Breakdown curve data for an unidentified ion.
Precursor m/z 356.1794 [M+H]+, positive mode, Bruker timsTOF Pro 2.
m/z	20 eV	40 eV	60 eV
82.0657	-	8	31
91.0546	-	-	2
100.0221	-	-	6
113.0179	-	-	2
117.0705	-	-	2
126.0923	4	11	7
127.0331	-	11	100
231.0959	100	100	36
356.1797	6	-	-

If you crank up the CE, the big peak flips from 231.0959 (C13H15N2S+) to 127.0331 (C5H7N2S+).
1. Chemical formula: C20H25N3OS
2. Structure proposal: O=C(CCC1CCNC1)Nc1nc2c(s1)CC(c1ccccc1)CC2
